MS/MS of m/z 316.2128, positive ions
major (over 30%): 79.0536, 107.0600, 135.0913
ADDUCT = [M+H]+
NEUTRAL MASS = 315.2059
FORMULA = C17H25N5O
SMILES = C1(O)CC(Cn2cccn2)CC1NCc1cc(C2CCC2)[nH]n1
INSTRUMENT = Orbitrap ID-X
COLLISION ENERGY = NCE 60%
